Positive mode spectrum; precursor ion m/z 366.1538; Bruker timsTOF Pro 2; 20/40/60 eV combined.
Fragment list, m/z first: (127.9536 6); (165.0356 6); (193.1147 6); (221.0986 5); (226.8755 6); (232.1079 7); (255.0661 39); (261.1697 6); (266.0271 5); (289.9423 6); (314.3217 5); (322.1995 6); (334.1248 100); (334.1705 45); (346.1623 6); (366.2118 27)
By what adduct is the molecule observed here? [M+H]+. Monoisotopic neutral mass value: 365.1461. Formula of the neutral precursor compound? C19H24FNO3S. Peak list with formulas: 334.1248 C18H21FNO2S+. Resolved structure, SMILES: COCc1c(C(=O)N(CC2CCC2)C(C)CO)sc2cccc(F)c12.
